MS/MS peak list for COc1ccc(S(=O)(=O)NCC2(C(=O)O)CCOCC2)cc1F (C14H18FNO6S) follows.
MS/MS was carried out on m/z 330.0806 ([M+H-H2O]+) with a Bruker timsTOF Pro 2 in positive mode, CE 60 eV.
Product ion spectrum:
mz,intensity
65.0403,25
75.0236,22
77.0385,37
82.0230,17
84.0818,17
95.0303,100
110.0163,80
121.0663,35
125.0431,31
134.0738,24
147.0697,18
147.0811,22
148.0713,27
156.0637,32
159.0821,19
160.0723,19
161.0834,28
182.0709,20
Ion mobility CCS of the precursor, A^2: 178.0
